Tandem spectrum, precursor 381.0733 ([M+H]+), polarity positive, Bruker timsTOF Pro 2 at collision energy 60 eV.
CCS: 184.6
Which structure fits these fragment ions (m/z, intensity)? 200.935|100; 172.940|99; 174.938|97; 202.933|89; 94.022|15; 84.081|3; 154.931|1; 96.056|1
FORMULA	C16H18BrFN4O
SMILES	CC(C)Cc1nnc2n1CCN(C(=O)c1ccc(F)c(Br)c1)C2
